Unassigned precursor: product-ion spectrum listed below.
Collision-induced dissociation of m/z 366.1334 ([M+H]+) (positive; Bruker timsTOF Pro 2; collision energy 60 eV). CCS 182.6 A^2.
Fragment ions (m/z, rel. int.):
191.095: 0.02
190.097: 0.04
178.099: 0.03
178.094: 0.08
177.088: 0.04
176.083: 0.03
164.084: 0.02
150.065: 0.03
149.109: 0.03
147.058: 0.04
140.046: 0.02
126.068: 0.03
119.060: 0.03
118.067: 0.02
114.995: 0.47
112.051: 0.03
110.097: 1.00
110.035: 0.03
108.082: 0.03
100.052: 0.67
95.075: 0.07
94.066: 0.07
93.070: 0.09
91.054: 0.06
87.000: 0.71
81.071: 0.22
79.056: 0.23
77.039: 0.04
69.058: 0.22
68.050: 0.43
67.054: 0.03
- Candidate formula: C16H20ClN5O3
- What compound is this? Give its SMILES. Cn1c(C2C(C3CC3)CCN2C(=O)NCc2ccc(Cl)o2)n[nH]c1=O
